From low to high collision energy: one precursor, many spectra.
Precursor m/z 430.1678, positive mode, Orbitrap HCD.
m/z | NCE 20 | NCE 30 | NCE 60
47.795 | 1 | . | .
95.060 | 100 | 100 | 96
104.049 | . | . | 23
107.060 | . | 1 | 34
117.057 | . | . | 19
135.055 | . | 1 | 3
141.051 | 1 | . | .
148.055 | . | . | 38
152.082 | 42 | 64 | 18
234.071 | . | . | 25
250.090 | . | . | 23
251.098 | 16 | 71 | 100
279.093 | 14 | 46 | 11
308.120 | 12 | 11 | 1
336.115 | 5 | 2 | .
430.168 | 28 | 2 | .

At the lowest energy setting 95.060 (C5H7N2+) is the base peak; at the highest, 251.098 (C16H12FN2+) is.
1. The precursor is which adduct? [M+H]+
2. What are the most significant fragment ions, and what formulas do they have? 308.120 C18H15FN3O+, 279.093 C17H12FN2O+, 251.098 C16H12FN2+, 250.090 C16H11FN2+, 234.071 C16H9FN+, 152.082 C7H10N3O+, 107.060 C6H7N2+, 95.060 C5H7N2+
3. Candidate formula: C24H20FN5O2
4. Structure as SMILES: O=C(Cc1cn(-c2ccccc2)nc1-c1ccc(F)cc1)NCC(=O)Nc1cccnc1
